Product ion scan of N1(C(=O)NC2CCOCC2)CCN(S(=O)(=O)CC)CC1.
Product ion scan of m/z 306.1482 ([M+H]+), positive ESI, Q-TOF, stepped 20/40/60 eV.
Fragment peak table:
+++ (>30%):
179.086 [C6H15N2O2S+]
++ (5-30%):
85.077 [C4H9N2+] 86.084 [C4H10N2+] 87.092 [C4H11N2+]
+ (<5%):
113.072 [C5H9N2O+] 205.065 [C7H13N2O3S+] 306.149 [C12H24N3O4S+]
